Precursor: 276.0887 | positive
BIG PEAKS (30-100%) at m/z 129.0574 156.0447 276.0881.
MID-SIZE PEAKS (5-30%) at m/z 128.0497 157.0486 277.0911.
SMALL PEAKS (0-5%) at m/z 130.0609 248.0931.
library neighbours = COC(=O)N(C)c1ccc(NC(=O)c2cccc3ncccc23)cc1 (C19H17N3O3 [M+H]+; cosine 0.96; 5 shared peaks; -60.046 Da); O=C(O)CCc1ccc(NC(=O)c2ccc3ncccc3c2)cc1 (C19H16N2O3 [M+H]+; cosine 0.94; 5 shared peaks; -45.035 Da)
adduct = [M+H]+
candidate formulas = C15H9N5O (+2.6 ppm), C7H19ClN3O4P (+4.6 ppm), C12H15F2NO2S (+8.2 ppm); 29 CHNOPSFCl formulas within 10 ppm
formula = C15H9N5O
fragments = 129.0574 C9H7N+; 128.0497 C9H6N+
smiles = c1ccc2c(-c3nc(-c4cnccn4)no3)ccnc2c1
name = 4-[3-(pyrazin-2-yl)-1,2,4-oxadiazol-5-yl]quinoline
instrument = Bruker timsTOF Pro 2
collision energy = 20 eV
ccs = 164.9
